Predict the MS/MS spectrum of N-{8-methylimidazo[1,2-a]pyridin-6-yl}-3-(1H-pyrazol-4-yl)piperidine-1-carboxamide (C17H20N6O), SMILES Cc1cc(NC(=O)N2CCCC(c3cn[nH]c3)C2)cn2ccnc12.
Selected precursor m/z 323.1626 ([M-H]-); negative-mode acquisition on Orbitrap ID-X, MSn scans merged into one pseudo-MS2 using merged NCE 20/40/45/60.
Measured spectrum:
(80.038 9)(C4H4N2-) (93.046 10)(C5H5N2-) (106.054 10)(C6H6N2-) (107.049 3)(C5H5N3-) (146.072 33)(C8H8N3-) (150.104 100)(C8H12N3-) (172.051 22)(C9H6N3O-) (323.162 29)(C17H19N6O-)
